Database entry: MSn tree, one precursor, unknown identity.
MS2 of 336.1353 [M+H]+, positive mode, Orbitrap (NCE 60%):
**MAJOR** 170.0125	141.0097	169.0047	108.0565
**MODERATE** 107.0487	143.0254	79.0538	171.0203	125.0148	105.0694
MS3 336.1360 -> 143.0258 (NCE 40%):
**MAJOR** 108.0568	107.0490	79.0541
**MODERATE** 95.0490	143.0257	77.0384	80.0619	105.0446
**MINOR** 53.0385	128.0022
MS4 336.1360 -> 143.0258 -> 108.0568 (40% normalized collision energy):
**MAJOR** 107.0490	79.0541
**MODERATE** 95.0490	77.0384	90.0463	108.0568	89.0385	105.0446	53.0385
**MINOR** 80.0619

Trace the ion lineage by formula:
C18H23ClNO3+ -(C11H15NO2)-> C7H8ClO+ -(Cl)-> C7H8O+
FORMULA: C18H22ClNO3
SMILES: CCOc1c(CNCC(O)c2ccccc2)cc(Cl)cc1OC
